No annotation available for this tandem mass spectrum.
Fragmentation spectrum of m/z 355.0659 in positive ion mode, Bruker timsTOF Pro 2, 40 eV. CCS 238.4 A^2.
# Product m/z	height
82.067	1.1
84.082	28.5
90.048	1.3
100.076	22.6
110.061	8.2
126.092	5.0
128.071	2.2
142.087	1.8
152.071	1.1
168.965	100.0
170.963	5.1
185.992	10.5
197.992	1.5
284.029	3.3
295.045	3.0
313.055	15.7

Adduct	[M+H]+
Neutral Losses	C2H2O (ketene) to 313.055
Formula	C15H19BrN2O3
Smiles	CC(=O)N1CCCC(O)(C(=O)NCc2ccccc2Br)C1
